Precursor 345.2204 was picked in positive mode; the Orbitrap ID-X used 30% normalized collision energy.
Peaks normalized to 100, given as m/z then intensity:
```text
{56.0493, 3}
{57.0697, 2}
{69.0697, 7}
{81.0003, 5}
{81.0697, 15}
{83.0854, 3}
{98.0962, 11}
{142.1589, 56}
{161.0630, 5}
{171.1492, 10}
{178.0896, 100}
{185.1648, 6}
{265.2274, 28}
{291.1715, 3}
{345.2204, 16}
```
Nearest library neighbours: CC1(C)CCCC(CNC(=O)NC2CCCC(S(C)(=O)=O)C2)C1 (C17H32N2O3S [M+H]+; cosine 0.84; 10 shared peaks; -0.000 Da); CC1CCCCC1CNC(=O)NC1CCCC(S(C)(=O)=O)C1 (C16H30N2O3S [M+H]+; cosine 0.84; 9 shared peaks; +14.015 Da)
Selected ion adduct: [M+H]+
Which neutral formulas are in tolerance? C17H32N2O3S (-0.7 ppm), C18H25FN6 (+1.9 ppm), C17H29F5O (-2.1 ppm), C18H33O4P (+4.3 ppm), C12H27F3N6O2 (-4.8 ppm); 12 CHNOPSFCl formulas within 5 ppm
Anyone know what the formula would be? C17H32N2O3S
Top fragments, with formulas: 265.2274 C16H29N2O+; 185.1648 C10H21N2O+; 178.0896 C7H16NO2S+; 171.1492 C9H19N2O+; 142.1589 C9H20N+; 98.0962 C6H12N+; 81.0697 C6H9+; 69.0697 C5H9+
Substructures: sulfone; urea
Deduced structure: CC1CCCCC1CCNC(=O)NC1CCCC(S(C)(=O)=O)C1
